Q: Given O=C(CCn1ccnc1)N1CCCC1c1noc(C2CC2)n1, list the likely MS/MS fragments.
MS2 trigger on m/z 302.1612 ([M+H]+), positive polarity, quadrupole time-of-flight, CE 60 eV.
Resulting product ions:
s, over 30%:
69.034, 70.065, 77.039, 95.061
m, 5 to 30%:
69.045, 78.034, 81.045, 82.052, 95.025, 96.045, 96.081, 97.040, 105.034, 124.077, 138.067
CCS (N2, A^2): 172.5
